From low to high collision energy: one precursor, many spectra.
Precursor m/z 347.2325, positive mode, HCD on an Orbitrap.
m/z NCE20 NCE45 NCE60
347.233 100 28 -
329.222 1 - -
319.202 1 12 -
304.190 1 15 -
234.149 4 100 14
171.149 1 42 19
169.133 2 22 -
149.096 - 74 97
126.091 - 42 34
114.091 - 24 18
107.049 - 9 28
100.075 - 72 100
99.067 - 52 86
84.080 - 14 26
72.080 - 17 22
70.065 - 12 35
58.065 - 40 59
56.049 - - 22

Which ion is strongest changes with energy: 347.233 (C20H31N2O3+) at the low end, 100.075 (C5H10NO+) at the high end.
Note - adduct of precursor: [M+H]+. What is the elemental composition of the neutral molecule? C20H30N2O3. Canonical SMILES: CC(C)c1ccc(OCC(=O)N2CCCN(C3CCOC3)CC2)cc1.
